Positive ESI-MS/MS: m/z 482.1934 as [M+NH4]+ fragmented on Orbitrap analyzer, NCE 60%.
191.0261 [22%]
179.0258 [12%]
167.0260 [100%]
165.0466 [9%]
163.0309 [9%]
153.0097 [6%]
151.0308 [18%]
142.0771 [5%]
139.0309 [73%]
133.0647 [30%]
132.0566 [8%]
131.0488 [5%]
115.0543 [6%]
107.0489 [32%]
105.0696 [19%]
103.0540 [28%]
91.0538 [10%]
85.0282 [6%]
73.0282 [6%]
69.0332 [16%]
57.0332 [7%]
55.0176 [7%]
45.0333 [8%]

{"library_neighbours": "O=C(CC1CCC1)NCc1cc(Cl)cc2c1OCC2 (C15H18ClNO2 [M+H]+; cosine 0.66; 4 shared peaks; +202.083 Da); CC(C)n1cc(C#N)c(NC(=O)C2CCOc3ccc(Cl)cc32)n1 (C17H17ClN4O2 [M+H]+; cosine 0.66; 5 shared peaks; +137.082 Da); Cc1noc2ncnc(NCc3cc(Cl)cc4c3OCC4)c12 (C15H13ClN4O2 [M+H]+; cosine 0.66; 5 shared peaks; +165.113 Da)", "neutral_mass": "464.1602", "formula": "C24H29ClO7", "class": "Benzenoids / Benzene and substituted derivatives", "groups": "alcohol, benzene ring, aryl chloride", "smiles": "OCC1OC(c2ccc(Cl)c(Cc3ccc(OCCOC4CC4)cc3)c2)C(O)C(O)C1O", "name": "Bexagliflozin"}
